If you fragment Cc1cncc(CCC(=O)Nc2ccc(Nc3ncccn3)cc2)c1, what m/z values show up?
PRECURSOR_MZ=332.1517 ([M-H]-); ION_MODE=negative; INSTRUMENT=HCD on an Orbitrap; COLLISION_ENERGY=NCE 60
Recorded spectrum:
strong (>30%): 41.998 [CNO-] 118.066 [C8H8N-] 185.082 [C10H9N4-] 211.062 [C11H7N4O-]
